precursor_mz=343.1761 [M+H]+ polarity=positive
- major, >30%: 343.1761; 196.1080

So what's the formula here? C18H22N4O3
Structural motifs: amide, imide, tertiary amine, urea, benzene ring, piperidine
Canonical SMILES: CN1C(=O)NC2(CCN(CC(=O)N3CCc4ccccc43)CC2)C1=O
Instrument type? Orbitrap ID-X
CE: NCE 20%
